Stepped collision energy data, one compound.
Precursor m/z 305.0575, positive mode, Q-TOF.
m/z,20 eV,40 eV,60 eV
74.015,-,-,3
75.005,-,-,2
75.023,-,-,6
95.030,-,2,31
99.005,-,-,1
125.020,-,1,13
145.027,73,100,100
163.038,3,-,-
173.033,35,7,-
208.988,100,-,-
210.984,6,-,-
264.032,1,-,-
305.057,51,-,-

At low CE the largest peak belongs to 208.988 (C7H4F3O2S+); by high CE, 145.027 (C7H4F3+) is largest.
Adduct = [M+H-CH3OH]+
Fragments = 208.988 C7H4F3O2S+; 145.027 C7H4F3+
Formula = C13H15F3N2O3S
Smiles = COCCN(CCC#N)S(=O)(=O)c1cccc(C(F)(F)F)c1
